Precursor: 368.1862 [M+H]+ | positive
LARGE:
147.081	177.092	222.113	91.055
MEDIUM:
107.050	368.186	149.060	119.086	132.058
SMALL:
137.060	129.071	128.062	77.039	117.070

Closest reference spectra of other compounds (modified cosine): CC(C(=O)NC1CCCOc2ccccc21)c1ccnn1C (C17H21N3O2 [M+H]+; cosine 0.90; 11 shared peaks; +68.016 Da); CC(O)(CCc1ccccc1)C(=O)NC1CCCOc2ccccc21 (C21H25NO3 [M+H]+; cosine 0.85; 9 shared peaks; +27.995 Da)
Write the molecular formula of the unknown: C22H25NO4
Which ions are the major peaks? 222.113 C12H16NO3+; 177.092 C11H13O2+; 147.081 C10H11O+
Can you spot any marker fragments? 91.055 = benzyl/tropylium, 77.039 = phenyl
Groups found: amide, benzene ring
In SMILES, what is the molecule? CC(C)(C(=O)NC1CCCOc2ccccc21)c1ccc2c(c1)OCCO2
Common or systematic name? 2-(2,3-dihydro-1,4-benzodioxin-6-yl)-2-methyl-N-(2,3,4,5-tetrahydro-1-benzoxepin-5-yl)propanamide
Which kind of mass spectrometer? Bruker timsTOF Pro 2
CE: stepped 20/40/60 eV
CCS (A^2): 188.6
